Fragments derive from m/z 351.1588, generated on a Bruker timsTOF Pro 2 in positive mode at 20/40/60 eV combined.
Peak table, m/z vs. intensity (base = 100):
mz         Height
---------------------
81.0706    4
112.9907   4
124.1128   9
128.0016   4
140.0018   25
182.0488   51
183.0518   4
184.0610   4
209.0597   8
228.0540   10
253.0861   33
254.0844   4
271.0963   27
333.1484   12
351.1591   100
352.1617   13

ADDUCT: [M+H]+
FORMULA: C17H23ClN4O2
SMILES: C1CN(C(=O)c2nc(N3CCCC3)ncc2Cl)CC2(CCCC2)O1
